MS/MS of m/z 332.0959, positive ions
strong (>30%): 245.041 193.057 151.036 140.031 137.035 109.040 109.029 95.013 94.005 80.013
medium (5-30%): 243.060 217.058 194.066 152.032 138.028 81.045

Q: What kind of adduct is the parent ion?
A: [M+H]+
Q: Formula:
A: C15H11F2N5O2
Q: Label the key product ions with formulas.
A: 138.028 C5H4N3O2+; 137.035 C6H5N2O2+; 109.040 C5H5N2O+; 81.045 C4H5N2+; 80.013 C4H2NO+
Q: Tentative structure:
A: Cn1nc(C(=O)Nc2cc(-c3c(F)cccc3F)[nH]n2)ccc1=O
Q: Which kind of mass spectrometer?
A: Bruker timsTOF Pro 2
Q: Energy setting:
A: 60 eV
Q: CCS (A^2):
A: 174.2
